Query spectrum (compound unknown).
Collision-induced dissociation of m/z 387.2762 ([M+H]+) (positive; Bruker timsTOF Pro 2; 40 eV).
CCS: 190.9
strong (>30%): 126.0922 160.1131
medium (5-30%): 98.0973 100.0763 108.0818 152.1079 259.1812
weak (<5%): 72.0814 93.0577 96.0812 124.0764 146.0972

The [M+H]+ assignment implies a neutral mass of 387.2762 - 1.0073 = 386.2689 Da.
Formula: C22H34N4O2, +1.9 ppm, RDBE 8 (one of 26 candidates at 10 ppm).
Observed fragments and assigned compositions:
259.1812 C16H23N2O+, loss of C6H12N2O
160.1131 C11H14N+, loss of C11H21N3O2
152.1079 C9H14NO+, loss of C13H21N3O
126.0922 C7H12NO+, loss of C15H23N3O
108.0818 C7H10N+, loss of C15H25N3O2
100.0763 C5H10NO+, loss of C17H25N3O
98.0973 C6H12N+, loss of C16H23N3O2
Matched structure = 1-[(2-{[1-(oxolan-3-yl)piperidin-4-yl]amino}phenyl)methyl]piperidine-3-carboxamide, C22H34N4O2, O=C(N)C1CCCN(Cc2ccccc2NC2CCN(C3CCOC3)CC2)C1
